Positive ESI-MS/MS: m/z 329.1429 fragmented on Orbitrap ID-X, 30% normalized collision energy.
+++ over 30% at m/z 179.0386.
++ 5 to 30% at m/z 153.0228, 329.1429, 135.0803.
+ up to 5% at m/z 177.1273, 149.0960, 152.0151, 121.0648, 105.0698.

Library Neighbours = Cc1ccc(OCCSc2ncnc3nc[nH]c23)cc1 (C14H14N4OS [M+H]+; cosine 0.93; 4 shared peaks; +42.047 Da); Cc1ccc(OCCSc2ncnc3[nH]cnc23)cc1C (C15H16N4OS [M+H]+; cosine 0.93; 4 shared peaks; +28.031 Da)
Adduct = [M+H]+
Neutral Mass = 328.1358
Formula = C17H20N4OS
Precursor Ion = C17H21N4OS+
Groups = thioether; benzene ring; imidazole; pyrimidine
Smiles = Cc1ccc(C(C)C)c(OCCSc2ncnc3nc[nH]c23)c1
